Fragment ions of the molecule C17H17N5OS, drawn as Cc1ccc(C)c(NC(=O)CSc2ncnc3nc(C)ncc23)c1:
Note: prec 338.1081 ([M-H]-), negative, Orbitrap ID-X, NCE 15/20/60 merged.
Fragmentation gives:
Large: 177.023 [C7H5N4S-]	264.124
Medium: 161.046	169.076	191.039 [C8H7N4S-]	196.087	237.114	338.107 [C17H16N5OS-]
